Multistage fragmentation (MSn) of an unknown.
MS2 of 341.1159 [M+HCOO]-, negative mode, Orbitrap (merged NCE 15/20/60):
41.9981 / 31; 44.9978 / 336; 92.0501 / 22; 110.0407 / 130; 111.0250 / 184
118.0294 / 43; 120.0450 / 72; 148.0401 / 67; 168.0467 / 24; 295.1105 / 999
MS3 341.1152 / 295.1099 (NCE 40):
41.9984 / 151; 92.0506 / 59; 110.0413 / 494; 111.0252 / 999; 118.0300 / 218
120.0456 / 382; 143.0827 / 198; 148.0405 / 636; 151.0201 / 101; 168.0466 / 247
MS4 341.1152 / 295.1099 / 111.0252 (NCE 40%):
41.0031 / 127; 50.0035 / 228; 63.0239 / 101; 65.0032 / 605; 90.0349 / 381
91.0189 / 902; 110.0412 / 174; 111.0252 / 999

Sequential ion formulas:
C15H18FN2O6-, minus CH2O2 gives C14H16FN2O4-, minus C8H12N2O3 gives C6H4FO-
1. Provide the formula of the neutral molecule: C14H17FN2O4
2. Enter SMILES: NC(=O)C1(O)CCN(C(=O)COc2ccccc2F)CC1
